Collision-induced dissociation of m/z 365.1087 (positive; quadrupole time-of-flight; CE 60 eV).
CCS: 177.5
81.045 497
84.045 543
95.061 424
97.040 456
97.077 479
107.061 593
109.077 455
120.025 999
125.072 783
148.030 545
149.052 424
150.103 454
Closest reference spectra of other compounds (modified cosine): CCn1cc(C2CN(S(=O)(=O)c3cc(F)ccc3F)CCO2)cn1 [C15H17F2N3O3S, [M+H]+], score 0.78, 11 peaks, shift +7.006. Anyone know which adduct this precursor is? [M+H]+. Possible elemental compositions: C16H17FN4O3S (+2.4 ppm), C12H21F4N2O2PS (+4.6 ppm), C9H17F4N6O3P (-5.9 ppm), C10H17ClF4N6O2 (-6.4 ppm); 129 CHNOPSFCl formulas within 10 ppm. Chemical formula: C16H17FN4O3S. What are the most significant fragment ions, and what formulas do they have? 120.025 C7H3FN+; 97.077 C5H9N2+; 95.061 C5H7N2+; 84.045 C4H6NO+; 81.045 C4H5N2+. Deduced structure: CCn1cc(C2OCCC2NS(=O)(=O)c2cccc(F)c2C#N)cn1.
